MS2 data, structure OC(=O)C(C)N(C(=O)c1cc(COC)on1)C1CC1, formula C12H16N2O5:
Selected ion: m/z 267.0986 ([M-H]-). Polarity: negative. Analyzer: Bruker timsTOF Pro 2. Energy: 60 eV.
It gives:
79.0052 5
81.0215 5
94.0291 12
96.0095 14
97.0171 100
112.0405 43
Ion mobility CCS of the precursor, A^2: 225.6
